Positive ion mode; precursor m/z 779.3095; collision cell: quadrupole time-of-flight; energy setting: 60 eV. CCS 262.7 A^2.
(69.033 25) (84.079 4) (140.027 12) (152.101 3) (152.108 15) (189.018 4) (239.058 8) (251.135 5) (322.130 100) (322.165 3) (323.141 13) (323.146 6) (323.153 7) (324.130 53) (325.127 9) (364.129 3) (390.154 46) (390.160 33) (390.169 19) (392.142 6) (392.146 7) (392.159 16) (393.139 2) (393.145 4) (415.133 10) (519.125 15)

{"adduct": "[2M+H]+", "formula": "C20H24ClN3O3", "fragments": "239.058 C11H12ClN2O2+, 152.108 C9H14NO+, 140.027 C7H7ClN+, 84.079 C5H10N+, 69.033 C4H5O+", "smiles": "O=C(NC1CCN(C(=O)C2CC2)CC1)C1CC(=O)N(c2cccc(Cl)c2)C1", "name": "1-(3-chlorophenyl)-N-(1-cyclopropanecarbonylpiperidin-4-yl)-5-oxopyrrolidine-3-carboxamide"}
